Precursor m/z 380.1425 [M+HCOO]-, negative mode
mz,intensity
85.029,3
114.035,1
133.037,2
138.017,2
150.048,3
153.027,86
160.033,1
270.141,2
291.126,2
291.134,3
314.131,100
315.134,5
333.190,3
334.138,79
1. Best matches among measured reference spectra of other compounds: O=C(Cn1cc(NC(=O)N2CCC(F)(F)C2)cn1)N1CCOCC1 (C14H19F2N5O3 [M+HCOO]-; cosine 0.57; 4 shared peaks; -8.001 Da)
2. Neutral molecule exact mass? 335.1445
3. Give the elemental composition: C17H19F2N3O2
4. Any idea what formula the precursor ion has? C18H20F2N3O4-
5. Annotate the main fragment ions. 334.138 C17H18F2N3O2-; 314.131 C17H17FN3O2-; 153.027 C7H3F2N2-
6. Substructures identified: amide; aniline nitrogen; nitrile; benzene ring; piperidine; aryl fluoride
7. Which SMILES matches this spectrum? N#Cc1cc(F)c(N2CCC(C3OCCC3C(N)=O)CC2)c(F)c1
8. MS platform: Bruker timsTOF Pro 2
9. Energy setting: 20/40/60 eV combined
10. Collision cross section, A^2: 190.5
